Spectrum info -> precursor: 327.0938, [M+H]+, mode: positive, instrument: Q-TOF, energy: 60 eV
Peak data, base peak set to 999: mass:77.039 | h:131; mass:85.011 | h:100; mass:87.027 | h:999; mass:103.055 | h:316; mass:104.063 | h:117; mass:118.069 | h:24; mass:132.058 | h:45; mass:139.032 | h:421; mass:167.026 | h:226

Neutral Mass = 326.0856
Precursor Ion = C15H20ClN2O2S+
Fragments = 167.026 C9H8ClO+; 139.032 C8H8Cl+; 104.063 C8H8+; 103.055 C8H7+; 87.027 C4H7S+; 85.011 C4H5S+; 77.039 C6H5+
Diagnostic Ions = 77.039 = phenyl
Formula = C15H19ClN2O2S
Rdbe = 7
Groups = urea, thioether, benzene ring, aryl chloride
Smiles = CN(C(=O)NCc1cc(Cl)cc2c1OCC2)C1CCSC1
